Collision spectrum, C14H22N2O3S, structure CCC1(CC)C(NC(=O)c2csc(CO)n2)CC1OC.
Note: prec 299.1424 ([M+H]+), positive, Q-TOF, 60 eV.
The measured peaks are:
Mass,abundance (%)
143.9930,7
142.0087,17
141.9965,100
114.0016,43
111.9856,26
94.0783,3
91.0546,11
83.9904,51
81.0705,36
79.0547,40
77.0386,11
71.0494,8
70.0290,6
69.0693,3
67.0544,29
65.0386,8
